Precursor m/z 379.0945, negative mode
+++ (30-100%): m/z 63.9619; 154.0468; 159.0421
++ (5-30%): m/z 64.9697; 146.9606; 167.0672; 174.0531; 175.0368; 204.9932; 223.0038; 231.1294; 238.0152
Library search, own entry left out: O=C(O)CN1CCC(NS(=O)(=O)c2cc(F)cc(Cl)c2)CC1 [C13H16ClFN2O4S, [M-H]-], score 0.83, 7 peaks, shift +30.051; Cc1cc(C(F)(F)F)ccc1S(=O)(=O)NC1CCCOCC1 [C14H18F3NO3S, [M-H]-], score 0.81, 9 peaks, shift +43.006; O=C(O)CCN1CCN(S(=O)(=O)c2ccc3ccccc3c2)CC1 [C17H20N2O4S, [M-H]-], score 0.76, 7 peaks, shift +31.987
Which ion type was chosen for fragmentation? [M-H]-
Neutral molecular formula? C15H19F3N2O4S
Write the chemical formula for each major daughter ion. 159.0421 C8H6F3-, 64.9697 HO2S-, 63.9619 O2S-
Proposed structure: Cc1cc(C(F)(F)F)ccc1S(=O)(=O)NC1CCN(CC(=O)O)CC1
MS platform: Orbitrap ID-X
Which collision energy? 60% (normalized)
